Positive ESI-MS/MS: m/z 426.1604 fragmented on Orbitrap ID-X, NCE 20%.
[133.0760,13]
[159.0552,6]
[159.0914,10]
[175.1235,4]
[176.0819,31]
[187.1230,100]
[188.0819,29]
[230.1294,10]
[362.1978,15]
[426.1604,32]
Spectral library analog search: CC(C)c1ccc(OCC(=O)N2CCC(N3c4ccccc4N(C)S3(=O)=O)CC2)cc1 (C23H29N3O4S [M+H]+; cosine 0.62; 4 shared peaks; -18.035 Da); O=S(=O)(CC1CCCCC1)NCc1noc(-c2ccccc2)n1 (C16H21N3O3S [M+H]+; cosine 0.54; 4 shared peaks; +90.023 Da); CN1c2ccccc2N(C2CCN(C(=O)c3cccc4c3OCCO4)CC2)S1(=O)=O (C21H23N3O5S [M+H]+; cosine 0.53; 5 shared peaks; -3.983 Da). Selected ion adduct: [M+H]+. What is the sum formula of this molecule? C21H23N5O3S. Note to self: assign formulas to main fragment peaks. 362.1978 C21H24N5O+, 230.1294 C13H16N3O+, 188.0819 C10H10N3O+, 187.1230 C12H15N2+, 176.0819 C9H10N3O+, 159.0914 C10H11N2+, 159.0552 C9H7N2O+, 133.0760 C8H9N2+. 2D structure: Cc1nc2ccccn2c1C(=O)N1CCC(N2c3ccccc3N(C)S2(=O)=O)CC1.
